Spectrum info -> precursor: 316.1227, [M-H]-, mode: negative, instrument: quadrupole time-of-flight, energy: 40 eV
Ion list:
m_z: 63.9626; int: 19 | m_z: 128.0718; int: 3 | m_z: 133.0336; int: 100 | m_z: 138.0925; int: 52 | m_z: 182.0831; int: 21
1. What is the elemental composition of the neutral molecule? C14H23NO5S
2. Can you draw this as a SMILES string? O=C(O)C1CCCN(C(=O)CCS(=O)(=O)C2CCCC2)C1
